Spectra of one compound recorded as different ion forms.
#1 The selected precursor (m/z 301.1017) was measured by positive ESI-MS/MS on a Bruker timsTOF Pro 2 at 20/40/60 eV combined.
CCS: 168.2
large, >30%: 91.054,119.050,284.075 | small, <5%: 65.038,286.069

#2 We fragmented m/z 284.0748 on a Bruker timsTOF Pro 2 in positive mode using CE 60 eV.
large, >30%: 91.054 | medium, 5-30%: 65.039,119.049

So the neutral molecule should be 300.0944 from 301.1017 as [M+H]+; 300.0941 from 284.0748 as [M+H-NH3]+.
FORMULA	C16H16N2O2S
FRAGMENTS	from the [M+H-NH3]+ precursor, 119.049 C8H7O+, 91.054 C7H7+
SMILES	Cc1ccccc1C(=O)Nc1sc2c(c1C(N)=O)CCC2
NAME	2-(2-methylbenzamido)-4H,5H,6H-cyclopenta[b]thiophene-3-carboxamide
